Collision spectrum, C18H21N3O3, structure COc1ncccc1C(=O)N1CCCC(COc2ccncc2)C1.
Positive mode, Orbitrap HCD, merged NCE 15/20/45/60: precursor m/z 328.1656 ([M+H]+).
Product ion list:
strong (>30%): 136.039 233.128
medium (5-30%): 80.049 150.055 154.049 168.065 328.163
weak (<5%): 78.033 96.044 125.071 204.102
